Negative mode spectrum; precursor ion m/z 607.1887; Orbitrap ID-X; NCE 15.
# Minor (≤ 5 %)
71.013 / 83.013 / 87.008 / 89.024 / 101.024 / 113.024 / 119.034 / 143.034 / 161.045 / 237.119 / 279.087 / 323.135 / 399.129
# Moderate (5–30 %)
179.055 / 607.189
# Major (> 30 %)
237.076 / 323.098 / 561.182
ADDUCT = [M+HCOO]-
NEUTRAL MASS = 562.1898
PRECURSOR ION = C25H35O17-
FRAGMENTS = 561.182 C24H33O15-, 323.098 C12H19O10-, 237.076 C12H13O5-
NEUTRAL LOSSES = CH2O2 (formic acid from the adduct) to 561.182
DIAGNOSTIC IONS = 113.024 = hexuronic-acid or hexose ring fragment
FORMULA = C24H34O15
RDBE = 8
CLASS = Cinnamic acids and derivatives
GROUPS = ester, alcohol, methoxy, glycoside, benzene ring
SMILES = COc1cc(C=CC(=O)OC2C(O)C(CO)OC2(CO)OC2OC(CO)C(O)C(O)C2O)cc(OC)c1OC
NAME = Glomeratose A
